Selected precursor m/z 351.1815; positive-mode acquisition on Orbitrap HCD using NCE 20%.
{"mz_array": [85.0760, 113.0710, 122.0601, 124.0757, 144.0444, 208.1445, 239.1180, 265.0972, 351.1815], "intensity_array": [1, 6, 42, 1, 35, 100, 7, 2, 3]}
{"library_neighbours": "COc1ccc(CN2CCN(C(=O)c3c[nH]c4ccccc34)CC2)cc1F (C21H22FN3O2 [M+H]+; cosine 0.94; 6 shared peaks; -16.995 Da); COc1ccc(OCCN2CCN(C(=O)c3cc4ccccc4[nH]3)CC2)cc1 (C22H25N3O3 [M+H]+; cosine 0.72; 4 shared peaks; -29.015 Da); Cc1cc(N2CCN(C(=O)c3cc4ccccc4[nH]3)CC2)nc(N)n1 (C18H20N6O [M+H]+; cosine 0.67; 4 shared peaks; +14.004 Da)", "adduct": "[M+H]+", "formula": "C20H22N4O2", "fragments": "208.1445 C11H18N3O+, 144.0444 C9H6NO+, 122.0601 C7H8NO+, 113.0710 C5H9N2O+", "smiles": "c1cc(CN2CCN(C(=O)c3c[nH]c4ccccc34)CC2)cnc1OC", "name": "3-{4-[(6-METHOXYPYRIDIN-3-YL)METHYL]PIPERAZINE-1-CARBONYL}-1H-INDOLE"}
